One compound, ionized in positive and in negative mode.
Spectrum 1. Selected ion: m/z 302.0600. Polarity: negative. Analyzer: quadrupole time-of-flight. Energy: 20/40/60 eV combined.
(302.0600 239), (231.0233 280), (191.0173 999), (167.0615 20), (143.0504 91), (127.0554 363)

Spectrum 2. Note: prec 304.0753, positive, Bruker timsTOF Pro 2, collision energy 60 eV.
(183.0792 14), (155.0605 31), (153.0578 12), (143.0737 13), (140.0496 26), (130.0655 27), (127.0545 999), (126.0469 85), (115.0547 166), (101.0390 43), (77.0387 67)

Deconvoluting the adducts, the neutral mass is 303.0673 from 302.0600 as [M-H]-; 303.0680 from 304.0753 as [M+H]+.
Formula: C14H13N3O3S
Fragments: from the [M-H]- precursor, 191.0173 C10H7O2S-; 127.0554 C10H7-
Smiles: CCc1nc(NS(=O)(=O)c2ccc3ccccc3c2)no1
Name: N-(5-ethyl-1,2,4-oxadiazol-3-yl)naphthalene-2-sulfonamide
